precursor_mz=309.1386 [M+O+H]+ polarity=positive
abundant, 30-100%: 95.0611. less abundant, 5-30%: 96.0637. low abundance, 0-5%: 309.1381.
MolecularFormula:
C14H20N4OS
Which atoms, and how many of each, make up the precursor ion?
C14H21N4O2S+
Functional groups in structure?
tertiary amine; piperazine; thiophene
State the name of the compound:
1-[(5-methyl-1,3,4-oxadiazol-2-yl)methyl]-4-[1-(thiophen-3-yl)ethyl]piperazine
Connectivity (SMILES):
CC(c1ccsc1)N1CCN(Cc2nnc(C)o2)CC1
Which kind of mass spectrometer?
Bruker timsTOF Pro 2
CE:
20/40/60 eV combined
Collision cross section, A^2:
170.8
